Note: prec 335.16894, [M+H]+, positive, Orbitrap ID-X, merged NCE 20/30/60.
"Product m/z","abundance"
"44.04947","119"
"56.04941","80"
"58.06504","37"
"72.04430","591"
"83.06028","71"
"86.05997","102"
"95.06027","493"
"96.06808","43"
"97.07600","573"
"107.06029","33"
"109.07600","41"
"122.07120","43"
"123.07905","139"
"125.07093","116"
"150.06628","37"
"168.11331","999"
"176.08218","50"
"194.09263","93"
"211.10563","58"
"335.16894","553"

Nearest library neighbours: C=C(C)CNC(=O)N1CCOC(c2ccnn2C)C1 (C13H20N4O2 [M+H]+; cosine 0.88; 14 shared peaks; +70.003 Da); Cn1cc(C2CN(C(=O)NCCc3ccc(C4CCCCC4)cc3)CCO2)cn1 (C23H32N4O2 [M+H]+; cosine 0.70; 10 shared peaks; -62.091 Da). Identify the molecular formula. C14H21F3N4O2. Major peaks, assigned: 168.11331 C8H14N3O+; 125.07093 C6H9N2O+; 123.07905 C6H9N3+; 97.07600 C5H9N2+; 95.06027 C5H7N2+; 86.05997 C4H8NO+; 72.04430 C3H6NO+; 44.04947 C2H6N+. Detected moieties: urea, morpholine, pyrazole, trifluoromethyl. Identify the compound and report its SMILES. CC(C)C(NC(=O)N1CCOC(c2ccnn2C)C1)C(F)(F)F. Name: 2-(1-methyl-1H-pyrazol-5-yl)-N-[(2S)-1,1,1-trifluoro-3-methylbutan-2-yl]morpholine-4-carboxamide.
